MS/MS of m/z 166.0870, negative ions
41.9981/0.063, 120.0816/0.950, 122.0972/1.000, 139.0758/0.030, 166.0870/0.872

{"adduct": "[M-H]-", "formula": "C9H13NO2", "smiles": "N#CC1CCCC(CC(=O)O)C1", "name": "2-(3-CYANOCYCLOHEXYL)ACETIC ACID", "instrument": "Orbitrap ID-X", "collision_energy": "NCE 30"}
